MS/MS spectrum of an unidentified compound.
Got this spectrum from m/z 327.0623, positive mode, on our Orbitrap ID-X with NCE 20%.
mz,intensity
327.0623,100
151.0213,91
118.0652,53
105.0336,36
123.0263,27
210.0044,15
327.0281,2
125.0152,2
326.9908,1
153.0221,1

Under [M+H]+, neutral M equals 327.0623 - 1.0073 = 326.0550 Da.
52 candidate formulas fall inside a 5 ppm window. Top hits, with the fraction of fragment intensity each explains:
C11H13F3N2O4S +0.6 ppm, 99%
C17H14N2OS2 +0.8 ppm, 99%
C14H15FN2O2S2 -2.7 ppm, 99%
C6H17ClF2N6OS2 -3.6 ppm, 99%
Result: C17H14N2OS2 (+0.8 ppm, RDBE 12). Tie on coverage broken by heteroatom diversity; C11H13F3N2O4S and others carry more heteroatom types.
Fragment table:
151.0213 C8H7OS+, loss of C9H8N2S
123.0263 C7H7S+, loss of C10H8N2OS
105.0336 C7H5O+, loss of C10H10N2S2; benzoyl
The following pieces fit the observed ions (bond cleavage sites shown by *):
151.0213 *SCC(=O)c1ccccc1
105.0336 *C(=O)c1ccccc1
This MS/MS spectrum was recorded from Cc1ccccc1-c1nsc(SCC(=O)c2ccccc2)n1, which has the formula C17H14N2OS2.
